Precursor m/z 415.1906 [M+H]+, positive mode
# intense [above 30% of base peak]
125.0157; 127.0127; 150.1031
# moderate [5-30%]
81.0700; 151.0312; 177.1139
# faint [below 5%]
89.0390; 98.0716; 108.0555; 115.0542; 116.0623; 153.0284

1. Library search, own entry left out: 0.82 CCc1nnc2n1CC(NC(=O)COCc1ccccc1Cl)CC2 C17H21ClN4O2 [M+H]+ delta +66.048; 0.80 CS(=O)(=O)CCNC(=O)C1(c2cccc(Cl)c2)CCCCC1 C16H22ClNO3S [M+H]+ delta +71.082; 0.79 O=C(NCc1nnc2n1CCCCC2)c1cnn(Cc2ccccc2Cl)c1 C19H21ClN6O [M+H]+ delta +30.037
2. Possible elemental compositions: C15H26F4N6OS (+2.0 ppm), C22H27ClN4O2 (+2.6 ppm), C17H33ClFN2O4P (-4.2 ppm), C14H26ClF3N8O (-8.9 ppm), C21H32FO3PS (+9.5 ppm); 127 CHNOPSFCl formulas within 10 ppm
3. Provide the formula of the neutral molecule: C22H27ClN4O2
4. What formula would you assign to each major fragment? 177.1139 C9H13N4+, 151.0312 C9H8Cl+, 150.1031 C8H12N3+, 125.0157 C7H6Cl+, 81.0700 C6H9+
5. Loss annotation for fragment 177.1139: C13H15ClO2
6. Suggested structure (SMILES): Cn1ccc(N2CCCC(NC(=O)C3(c4cccc(Cl)c4)CCCCC3)C2=O)n1
7. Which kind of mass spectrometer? Bruker timsTOF Pro 2
8. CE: 60 eV
9. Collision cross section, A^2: 198.9
